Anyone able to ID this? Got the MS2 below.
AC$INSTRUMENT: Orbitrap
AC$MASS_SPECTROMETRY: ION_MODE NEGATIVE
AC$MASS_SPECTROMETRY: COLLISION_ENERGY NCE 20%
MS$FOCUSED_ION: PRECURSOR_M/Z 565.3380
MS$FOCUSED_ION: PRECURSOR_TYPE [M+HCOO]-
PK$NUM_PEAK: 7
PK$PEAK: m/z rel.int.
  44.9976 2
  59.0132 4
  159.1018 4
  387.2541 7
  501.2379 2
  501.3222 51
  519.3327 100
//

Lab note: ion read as [M+HCOO]-, so M = 565.3380 - 44.9982 = 520.3398 Da.
There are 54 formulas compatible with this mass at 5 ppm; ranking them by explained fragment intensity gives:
C24H41FN10O2 0.0 ppm, 93%
C30H48O7 -0.4 ppm, 93%
C31H52O2S2 -2.1 ppm, 93%
Candidate C30H48O7 preferred (-0.4 ppm, RDBE 7); candidates such as C31H52O2S2 achieve the same coverage only with more heteroatom kinds.
Explaining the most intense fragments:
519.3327 C30H47O7-, loss of formic acid from the adduct (CH2O2)
501.3222 C30H45O6-, loss of CH4O3
387.2541 C24H35O4-, loss of C7H14O5
59.0132 C2H3O2-, loss of C29H46O7
Each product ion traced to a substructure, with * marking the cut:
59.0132 *C(O)C(*)O
We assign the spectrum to Cucurbitacin IIb, formula C30H48O7, SMILES CC(C)(O)CCC(=O)C(C)(O)C1C(O)CC2(C)C3CC=C4C(CC(O)C(O)C4(C)C)C3(C)C(=O)CC12C.
Caveat: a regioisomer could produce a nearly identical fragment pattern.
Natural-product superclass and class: Terpenoids / Triterpenoids
Which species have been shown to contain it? Hemsleya pengxianensis, Hemsleya macrosperma and 4 more
